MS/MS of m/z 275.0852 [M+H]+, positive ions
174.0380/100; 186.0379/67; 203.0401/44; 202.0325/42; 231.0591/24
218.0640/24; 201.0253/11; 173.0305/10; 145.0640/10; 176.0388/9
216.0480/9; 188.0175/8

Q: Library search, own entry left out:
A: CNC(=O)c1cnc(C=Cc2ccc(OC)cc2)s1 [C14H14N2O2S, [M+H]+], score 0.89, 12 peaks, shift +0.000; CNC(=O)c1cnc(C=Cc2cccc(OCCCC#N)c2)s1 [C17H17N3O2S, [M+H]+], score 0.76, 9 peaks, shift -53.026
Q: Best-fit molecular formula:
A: C14H14N2O2S
Q: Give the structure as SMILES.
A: CNC(=O)c1cnc(C=Cc2cccc(OC)c2)s1
Q: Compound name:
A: 2-[2-(3-methoxyphenyl)ethenyl]-N-methyl-1,3-thiazole-5-carboxamide
Q: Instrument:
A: Bruker timsTOF Pro 2
Q: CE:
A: 40 eV
Q: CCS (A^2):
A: 167.9
